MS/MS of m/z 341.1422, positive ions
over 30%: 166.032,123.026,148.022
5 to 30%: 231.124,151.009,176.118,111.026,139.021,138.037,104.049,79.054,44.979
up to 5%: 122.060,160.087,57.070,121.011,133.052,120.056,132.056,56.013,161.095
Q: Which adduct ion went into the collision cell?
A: [M+H]+
Q: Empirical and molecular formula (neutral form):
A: C18H20N4OS
Q: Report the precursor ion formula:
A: C18H21N4OS+
Q: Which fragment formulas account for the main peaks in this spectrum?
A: 166.032 C8H8NOS+; 148.022 C8H6NS+; 123.026 C7H7S+
Q: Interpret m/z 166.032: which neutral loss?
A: C10H13N3
Q: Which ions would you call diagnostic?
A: 57.070 = butyl cation
Q: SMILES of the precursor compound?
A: CC(C)(C)c1cn2nc(C(=O)N3CCc4sccc4C3)ccc2n1
Q: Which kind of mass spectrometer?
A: Orbitrap ID-X
Q: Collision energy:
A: NCE 60%
